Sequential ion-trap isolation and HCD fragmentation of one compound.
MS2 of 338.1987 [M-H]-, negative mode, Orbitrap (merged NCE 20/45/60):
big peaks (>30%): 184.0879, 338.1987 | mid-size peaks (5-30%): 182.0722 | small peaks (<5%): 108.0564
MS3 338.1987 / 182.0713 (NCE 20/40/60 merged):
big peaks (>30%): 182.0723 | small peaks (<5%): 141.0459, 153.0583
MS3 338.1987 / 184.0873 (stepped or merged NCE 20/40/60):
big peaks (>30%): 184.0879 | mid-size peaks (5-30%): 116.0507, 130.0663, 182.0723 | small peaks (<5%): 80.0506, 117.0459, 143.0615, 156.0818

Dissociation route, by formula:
C19H24N5O-, minus C8H16N2O gives C11H8N3-
C19H24N5O-, minus C8H14N2O gives C11H10N3-
Formula	C19H25N5O
Smiles	Cc1ccc(Nc2cccc(C(=O)NCC3(C)CCNCC3)c2)nn1
